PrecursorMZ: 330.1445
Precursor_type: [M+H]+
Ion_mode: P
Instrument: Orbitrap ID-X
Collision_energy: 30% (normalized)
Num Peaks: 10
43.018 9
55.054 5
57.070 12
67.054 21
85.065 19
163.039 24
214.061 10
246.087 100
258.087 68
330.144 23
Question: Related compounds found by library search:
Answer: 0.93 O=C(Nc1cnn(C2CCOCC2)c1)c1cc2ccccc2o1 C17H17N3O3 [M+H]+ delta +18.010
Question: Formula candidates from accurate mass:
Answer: C17H19N3O4 (-1.0 ppm), C13H23F3NO3P (+1.4 ppm), C12H19F4N3O3 (+2.9 ppm), C12H28ClN3OS2 (+3.0 ppm); 23 CHNOPSFCl formulas within 5 ppm
Question: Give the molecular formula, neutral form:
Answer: C17H19N3O4
Question: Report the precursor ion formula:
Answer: C17H20N3O4+
Question: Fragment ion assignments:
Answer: 258.087 C13H12N3O3+; 246.087 C12H12N3O3+; 163.039 C9H7O3+; 85.065 C5H9O+; 67.054 C5H7+
Question: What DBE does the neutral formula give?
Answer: 10
Question: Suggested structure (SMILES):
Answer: COC(=O)c1ccc(C(=O)Nc2cnn(C3CCOCC3)c2)cc1
